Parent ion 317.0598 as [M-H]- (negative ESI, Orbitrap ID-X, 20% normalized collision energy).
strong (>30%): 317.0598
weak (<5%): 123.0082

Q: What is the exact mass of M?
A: 318.0674
Q: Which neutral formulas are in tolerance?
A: C13H16FO6P (+0.7 ppm), C15H14N2O4S (-1.1 ppm), C14H17F2O2PS (+5.0 ppm); 41 CHNOPSFCl formulas within 5 ppm
Q: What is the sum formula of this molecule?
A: C15H14N2O4S
Q: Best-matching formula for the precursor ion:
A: C15H13N2O4S-
Q: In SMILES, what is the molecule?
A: O=S(=O)(Nc1cnc2c(c1)CCC2)c1cccc2c1OCO2
